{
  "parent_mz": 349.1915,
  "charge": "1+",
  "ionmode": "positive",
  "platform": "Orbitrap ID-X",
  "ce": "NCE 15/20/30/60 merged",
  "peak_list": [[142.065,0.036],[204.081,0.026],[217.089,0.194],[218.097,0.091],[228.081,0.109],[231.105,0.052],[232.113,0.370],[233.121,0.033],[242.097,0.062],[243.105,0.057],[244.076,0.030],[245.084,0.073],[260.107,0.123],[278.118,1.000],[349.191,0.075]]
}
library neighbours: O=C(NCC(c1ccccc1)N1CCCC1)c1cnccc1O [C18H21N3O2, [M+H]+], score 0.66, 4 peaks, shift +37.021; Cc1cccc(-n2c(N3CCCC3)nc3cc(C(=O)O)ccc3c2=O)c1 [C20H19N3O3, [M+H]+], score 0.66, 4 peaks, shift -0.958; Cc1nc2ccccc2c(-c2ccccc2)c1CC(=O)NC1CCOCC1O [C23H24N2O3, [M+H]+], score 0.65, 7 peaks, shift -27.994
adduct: [M+H]+
formula: C22H24N2O2
precursor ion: C22H25N2O2+
neutral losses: C4H9N (pyrrolidine) to 278.118
class: Benzene and substituted derivatives / Styrenes
smiles: Cc1ccc(C(=CCN2CCCC2)c2cccc(C=CC(=O)O)n2)cc1
name: Acrivastine
